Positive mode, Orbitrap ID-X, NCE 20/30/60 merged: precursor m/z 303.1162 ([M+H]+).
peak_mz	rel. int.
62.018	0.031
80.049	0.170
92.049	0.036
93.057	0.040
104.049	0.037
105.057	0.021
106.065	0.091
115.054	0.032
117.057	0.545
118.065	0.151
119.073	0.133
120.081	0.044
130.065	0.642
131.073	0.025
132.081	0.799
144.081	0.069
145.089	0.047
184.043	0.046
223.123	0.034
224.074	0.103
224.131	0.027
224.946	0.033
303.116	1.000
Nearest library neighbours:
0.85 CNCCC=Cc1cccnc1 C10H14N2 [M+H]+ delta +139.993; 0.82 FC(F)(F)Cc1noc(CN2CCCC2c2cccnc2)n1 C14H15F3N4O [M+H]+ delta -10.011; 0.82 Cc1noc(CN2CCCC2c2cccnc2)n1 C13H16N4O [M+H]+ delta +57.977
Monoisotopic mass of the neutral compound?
302.1089
Formulas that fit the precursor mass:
C16H18N2O2S (+0.1 ppm), C16H15F5 (-1.5 ppm), C8H22N4O4S2 (+2.2 ppm), C13H19FN2O3S (-3.7 ppm); 23 CHNOPSFCl formulas within 5 ppm
Empirical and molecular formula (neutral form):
C16H18N2O2S
Peak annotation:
224.074 C11H14NO2S+, 132.081 C9H10N+, 130.065 C9H8N+, 119.073 C8H9N+, 118.065 C8H8N+, 117.057 C8H7N+, 106.065 C7H8N+, 80.049 C5H6N+
Canonical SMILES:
CS(=O)(=O)c1ccccc1N1CCCC1c1cccnc1
